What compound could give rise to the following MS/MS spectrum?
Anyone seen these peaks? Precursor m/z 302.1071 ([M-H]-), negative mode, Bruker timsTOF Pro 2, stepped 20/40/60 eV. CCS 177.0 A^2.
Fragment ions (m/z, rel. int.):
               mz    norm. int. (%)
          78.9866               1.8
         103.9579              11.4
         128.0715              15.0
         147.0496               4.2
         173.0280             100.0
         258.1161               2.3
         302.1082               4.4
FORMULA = C13H21NO5S
SMILES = O=C(O)CC1CCCN1C(=O)CS(=O)(=O)C1CCCC1
NAME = 2-{1-[2-(cyclopentanesulfonyl)acetyl]pyrrolidin-2-yl}acetic acid
